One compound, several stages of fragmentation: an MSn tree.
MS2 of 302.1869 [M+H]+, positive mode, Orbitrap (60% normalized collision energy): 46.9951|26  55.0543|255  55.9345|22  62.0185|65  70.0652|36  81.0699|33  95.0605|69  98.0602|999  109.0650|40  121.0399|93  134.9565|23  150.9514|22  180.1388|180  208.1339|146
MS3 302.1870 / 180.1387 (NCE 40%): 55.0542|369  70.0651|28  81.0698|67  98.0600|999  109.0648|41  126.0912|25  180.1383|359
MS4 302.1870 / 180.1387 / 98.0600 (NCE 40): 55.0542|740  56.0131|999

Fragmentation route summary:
C17H24N3O2+, minus C6H6N2O gives C11H18NO+, minus C6H10 gives C5H8NO+
{"formula": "C17H23N3O2", "smiles": "O=C(Nc1ccncc1)C1CCCCC1C(=O)N1CCCC1"}
